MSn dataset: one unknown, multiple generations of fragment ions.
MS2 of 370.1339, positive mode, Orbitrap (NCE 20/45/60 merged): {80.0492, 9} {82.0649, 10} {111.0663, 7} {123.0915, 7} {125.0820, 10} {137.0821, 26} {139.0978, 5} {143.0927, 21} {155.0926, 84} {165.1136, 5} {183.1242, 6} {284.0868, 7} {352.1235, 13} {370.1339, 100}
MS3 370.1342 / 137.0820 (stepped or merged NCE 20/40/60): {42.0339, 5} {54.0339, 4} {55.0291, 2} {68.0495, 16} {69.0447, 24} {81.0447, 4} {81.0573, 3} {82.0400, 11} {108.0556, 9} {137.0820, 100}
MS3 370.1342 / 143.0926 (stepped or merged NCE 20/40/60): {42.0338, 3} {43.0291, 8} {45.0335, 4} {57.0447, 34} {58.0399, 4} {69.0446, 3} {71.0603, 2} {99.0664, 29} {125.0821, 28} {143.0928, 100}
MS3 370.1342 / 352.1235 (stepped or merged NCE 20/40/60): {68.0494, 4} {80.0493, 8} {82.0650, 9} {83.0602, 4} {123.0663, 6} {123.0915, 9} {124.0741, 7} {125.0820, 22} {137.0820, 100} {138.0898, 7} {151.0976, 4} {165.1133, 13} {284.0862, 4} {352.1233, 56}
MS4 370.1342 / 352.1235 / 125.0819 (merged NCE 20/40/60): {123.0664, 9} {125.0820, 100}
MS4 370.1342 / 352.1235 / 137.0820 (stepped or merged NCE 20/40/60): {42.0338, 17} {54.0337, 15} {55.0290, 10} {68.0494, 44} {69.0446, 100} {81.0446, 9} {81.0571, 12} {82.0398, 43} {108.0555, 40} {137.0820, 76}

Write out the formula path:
C15H21FN5O3S+, minus C9H12FNO3S gives C6H9N4+
C15H21FN5O3S+, minus C10H10FNO2S gives C5H11N4O+
C15H21FN5O3S+, minus H2O gives C15H19FN5O2S+, minus C10H10FNO2S gives C5H9N4+
C15H21FN5O3S+, minus H2O gives C15H19FN5O2S+, minus C9H10FNO2S gives C6H9N4+
{"adduct": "[M+H]+", "formula": "C15H20FN5O3S", "smiles": "CC(O)c1nnc(N2CCN(S(=O)(=O)c3ccc(F)cc3)CC2)n1C"}
